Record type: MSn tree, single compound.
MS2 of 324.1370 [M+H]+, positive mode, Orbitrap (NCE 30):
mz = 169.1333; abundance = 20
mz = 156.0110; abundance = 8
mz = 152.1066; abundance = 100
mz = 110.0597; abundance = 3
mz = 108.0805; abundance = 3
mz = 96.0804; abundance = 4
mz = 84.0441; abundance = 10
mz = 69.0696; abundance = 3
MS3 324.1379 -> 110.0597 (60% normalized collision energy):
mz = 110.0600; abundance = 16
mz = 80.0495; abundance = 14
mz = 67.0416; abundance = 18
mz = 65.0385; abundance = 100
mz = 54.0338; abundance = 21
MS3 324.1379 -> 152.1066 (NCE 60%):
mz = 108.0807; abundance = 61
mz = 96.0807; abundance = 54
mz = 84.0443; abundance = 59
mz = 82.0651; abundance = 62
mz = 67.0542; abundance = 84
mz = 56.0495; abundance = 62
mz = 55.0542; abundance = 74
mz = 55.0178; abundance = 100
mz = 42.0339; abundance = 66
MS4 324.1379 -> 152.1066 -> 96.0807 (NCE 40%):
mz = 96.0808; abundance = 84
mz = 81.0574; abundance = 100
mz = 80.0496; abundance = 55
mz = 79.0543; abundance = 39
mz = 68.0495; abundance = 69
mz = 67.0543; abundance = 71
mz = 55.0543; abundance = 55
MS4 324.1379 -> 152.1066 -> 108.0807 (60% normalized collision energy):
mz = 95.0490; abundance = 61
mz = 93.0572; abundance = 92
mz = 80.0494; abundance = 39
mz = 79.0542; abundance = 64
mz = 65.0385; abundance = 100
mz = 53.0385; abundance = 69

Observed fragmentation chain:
C15H22N3O3S+ -(C9H14N2O2S)-> C6H8NO+
C15H22N3O3S+ -(C6H8N2O2S)-> C9H14NO+ -(C3H4O)-> C6H10N+
C15H22N3O3S+ -(C6H8N2O2S)-> C9H14NO+ -(C2H4O)-> C7H10N+
formula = C15H21N3O3S
smiles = O=C(NS(=O)(=O)Cc1ccccn1)C1CC1C1CCNCC1
name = rac-(1R,2S)-2-(piperidin-4-yl)-N-[(pyridin-2-yl)methanesulfonyl]cyclopropane-1-carboxamide
